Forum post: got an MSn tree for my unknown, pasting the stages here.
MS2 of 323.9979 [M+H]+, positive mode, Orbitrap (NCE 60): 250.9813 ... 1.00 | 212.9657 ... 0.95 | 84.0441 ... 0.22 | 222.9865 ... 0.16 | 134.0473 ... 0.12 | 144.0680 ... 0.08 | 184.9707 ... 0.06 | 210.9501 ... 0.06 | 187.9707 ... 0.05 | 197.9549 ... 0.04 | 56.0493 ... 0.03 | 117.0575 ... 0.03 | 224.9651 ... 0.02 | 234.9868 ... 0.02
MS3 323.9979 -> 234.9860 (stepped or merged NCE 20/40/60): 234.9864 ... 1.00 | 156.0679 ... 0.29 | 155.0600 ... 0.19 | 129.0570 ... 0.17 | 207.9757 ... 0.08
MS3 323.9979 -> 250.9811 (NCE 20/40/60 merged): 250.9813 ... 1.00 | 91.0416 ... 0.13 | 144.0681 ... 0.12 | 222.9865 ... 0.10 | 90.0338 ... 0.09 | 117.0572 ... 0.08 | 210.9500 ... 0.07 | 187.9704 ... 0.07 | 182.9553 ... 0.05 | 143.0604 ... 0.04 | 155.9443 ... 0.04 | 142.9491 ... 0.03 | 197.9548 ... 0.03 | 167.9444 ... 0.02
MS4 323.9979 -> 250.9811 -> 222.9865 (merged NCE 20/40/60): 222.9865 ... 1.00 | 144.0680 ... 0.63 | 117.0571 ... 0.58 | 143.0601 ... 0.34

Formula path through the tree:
C12H11BrN3O3+ -(C2H3NO3)-> C10H8BrN2+
C12H11BrN3O3+ -(C2H3NO2)-> C10H8BrN2O+ -(CO)-> C9H8BrN2+
Q: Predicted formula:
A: C12H10BrN3O3
Q: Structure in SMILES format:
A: O=C1CCC(N2Cc3cc(Br)cnc3C2=O)C(=O)N1
